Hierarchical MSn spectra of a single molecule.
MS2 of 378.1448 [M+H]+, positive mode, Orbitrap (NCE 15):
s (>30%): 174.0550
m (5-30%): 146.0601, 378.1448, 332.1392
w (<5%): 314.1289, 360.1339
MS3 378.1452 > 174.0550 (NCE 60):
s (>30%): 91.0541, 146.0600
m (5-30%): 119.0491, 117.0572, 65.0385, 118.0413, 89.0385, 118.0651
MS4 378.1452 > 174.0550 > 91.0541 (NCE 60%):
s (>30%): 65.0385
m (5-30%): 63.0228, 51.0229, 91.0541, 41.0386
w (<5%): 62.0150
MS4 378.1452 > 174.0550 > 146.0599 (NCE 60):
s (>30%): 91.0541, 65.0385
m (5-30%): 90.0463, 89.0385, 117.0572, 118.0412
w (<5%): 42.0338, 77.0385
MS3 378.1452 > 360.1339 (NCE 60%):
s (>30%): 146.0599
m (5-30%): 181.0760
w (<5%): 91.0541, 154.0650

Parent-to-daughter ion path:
C21H20N3O4+ -(C11H12N2O2)-> C10H8NO2+ -(C3HNO2)-> C7H7+
C21H20N3O4+ -(C11H12N2O2)-> C10H8NO2+ -(CO)-> C9H8NO+
C21H20N3O4+ -(H2O)-> C21H18N3O3+
{"formula": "C21H19N3O4", "class": "Amino acids, peptides, and analogues", "smiles": "O=C(CN1Cc2ccccc2C1=O)NC(Cc1c[nH]c2ccccc12)C(=O)O"}
